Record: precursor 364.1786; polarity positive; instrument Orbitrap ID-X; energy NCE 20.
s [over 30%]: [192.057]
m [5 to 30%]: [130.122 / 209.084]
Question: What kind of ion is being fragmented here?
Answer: [M+H]+
Question: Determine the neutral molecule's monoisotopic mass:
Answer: 363.1714
Question: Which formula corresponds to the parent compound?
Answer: C19H26ClN3O2
Question: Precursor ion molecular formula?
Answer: C19H27ClN3O2+
Question: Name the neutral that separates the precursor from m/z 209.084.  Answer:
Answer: C8H13NO2
Question: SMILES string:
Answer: Cn1cc(CCNC(=O)NC2CCC(CO)CC2)c2ccc(Cl)cc21
